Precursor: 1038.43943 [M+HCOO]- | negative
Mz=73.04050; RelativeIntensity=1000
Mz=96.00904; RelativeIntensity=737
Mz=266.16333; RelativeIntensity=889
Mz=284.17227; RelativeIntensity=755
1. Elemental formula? C43H67N11O12S2
2. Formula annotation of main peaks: 73.04050 C2H5N2O-
3. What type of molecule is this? Carboxylic acids and derivatives / Amino acids, peptides, and analogues
4. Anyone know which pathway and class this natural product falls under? Amino acids and Peptides; Oligopeptides; Cyclic peptides
5. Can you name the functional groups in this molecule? amide, lactam, alcohol, primary amine, benzene ring, pyrrolidine
6. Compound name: Atosiban
7. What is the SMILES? CCOc1ccc(CC2NC(=O)CCSSCC(C(=O)N3CCCC3C(=O)NC(CCCN)C(=O)NCC(N)=O)NC(=O)C(CC(N)=O)NC(=O)C(C(C)O)NC(=O)C(C(C)CC)NC2=O)cc1
8. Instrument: Orbitrap ID-X
9. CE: NCE 60%
